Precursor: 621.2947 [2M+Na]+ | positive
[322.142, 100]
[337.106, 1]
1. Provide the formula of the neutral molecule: C18H21NO3
2. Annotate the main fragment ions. 322.142 C18H21NNaO3+
3. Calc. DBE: 9
4. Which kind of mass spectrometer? Bruker timsTOF Pro 2
5. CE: 40 eV
6. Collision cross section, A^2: 246.1
